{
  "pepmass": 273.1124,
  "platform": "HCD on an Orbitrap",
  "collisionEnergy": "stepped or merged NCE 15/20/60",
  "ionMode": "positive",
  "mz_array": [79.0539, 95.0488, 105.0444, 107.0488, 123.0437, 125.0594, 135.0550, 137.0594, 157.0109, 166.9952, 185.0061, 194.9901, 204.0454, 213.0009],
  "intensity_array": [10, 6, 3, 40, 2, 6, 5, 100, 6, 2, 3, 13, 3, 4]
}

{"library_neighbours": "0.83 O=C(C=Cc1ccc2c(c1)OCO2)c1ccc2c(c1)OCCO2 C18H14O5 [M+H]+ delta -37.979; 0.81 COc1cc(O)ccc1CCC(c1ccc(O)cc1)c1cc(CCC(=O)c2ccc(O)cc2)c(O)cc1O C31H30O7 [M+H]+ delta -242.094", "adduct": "[M+H]+", "candidate_formulas": "C16H16O4 (+1.0 ppm), C11H19F3O2S (-2.4 ppm), C17H12N4 (-3.9 ppm), C10H17N4O3P (+4.8 ppm); 15 CHNOPSFCl formulas within 5 ppm", "formula": "C16H16O4", "np_class": "Shikimates and Phenylpropanoids > Flavonoids", "smiles": "COc1cc(O)ccc1CCC(=O)c1ccc(O)cc1", "name": "Loureirin C", "reported_from": "Dracaena draco, Dracaena cochinchinensis, Dracaena cinnabari and 1 more"}
